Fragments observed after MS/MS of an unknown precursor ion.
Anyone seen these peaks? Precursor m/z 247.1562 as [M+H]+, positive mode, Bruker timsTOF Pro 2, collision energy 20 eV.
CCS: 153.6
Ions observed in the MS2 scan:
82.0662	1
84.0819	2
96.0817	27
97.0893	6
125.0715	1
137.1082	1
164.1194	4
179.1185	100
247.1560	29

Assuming [M+H]+, what neutral mass results? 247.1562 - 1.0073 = 246.1489 Da.
Mass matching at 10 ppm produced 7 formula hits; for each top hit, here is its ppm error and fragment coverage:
C10H19FN4O2 -1.1 ppm, 100%
C11H23N2O2P -3.2 ppm, 29%
C13H18N4O +3.5 ppm, 100%
Rather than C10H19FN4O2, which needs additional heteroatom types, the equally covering C13H18N4O is selected (+3.5 ppm, RDBE 7).
Fragment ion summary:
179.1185 C10H15N2O+, loss of C3H4N2
164.1194 C9H14N3+, loss of C4H5NO
97.0893 C6H11N+, loss of C7H8N3O
96.0817 C6H10N+, loss of C7H9N3O
Bond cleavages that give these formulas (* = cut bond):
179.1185 *CC1CCCN1Cc1cc(C)on1
164.1194 *CN1CCCC1Cn1cccn1
97.0893 *CC1CCCN1C*
96.0817 *CC1CCCN1C*
The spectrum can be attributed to 5-methyl-3-({2-[(1H-pyrazol-1-yl)methyl]pyrrolidin-1-yl}methyl)-1,2-oxazole, C13H18N4O, Cc1cc(CN2CCCC2Cn2cccn2)no1.
The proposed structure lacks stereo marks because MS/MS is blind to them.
